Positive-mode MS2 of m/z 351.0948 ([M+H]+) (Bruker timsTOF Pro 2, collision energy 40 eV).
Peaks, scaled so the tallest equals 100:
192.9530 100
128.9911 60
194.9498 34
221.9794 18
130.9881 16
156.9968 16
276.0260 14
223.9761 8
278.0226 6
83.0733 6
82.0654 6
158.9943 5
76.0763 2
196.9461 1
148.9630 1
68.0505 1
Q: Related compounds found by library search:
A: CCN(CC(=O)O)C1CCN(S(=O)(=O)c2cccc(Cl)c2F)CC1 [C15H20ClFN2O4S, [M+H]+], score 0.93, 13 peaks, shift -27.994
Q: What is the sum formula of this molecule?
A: C14H20ClFN2O3S
Q: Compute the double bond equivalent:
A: 5
Q: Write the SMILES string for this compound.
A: CN(CCO)C1CCN(S(=O)(=O)c2ccc(F)c(Cl)c2)CC1
